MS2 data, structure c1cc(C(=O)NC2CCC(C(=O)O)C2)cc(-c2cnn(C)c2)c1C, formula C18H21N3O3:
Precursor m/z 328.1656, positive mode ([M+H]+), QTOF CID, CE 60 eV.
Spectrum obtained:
#1 mz:156.069 ab:1000
#2 mz:155.062 ab:842
#3 mz:130.066 ab:815
#4 mz:144.081 ab:797
#5 mz:115.055 ab:527
#6 mz:103.055 ab:480
#7 mz:127.055 ab:454
#8 mz:143.074 ab:326
Collision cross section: 184.0
